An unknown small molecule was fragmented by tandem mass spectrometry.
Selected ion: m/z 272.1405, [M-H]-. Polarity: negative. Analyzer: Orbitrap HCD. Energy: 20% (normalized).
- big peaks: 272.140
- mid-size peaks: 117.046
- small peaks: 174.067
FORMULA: C15H19N3O2
SMILES: O=C(NCC(O)C1CCCC1)c1cc2cccnc2[nH]1
